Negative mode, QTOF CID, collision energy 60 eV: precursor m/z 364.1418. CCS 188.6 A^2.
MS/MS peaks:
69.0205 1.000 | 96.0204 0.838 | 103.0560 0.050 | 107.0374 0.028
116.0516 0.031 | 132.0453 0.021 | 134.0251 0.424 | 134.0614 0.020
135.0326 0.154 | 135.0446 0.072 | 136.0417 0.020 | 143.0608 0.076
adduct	[M-H]-
formula	C19H19N5O3
smiles	O=C(NCc1ccc2c(c1)OCCO2)C(Cc1ccccc1)n1cnnn1
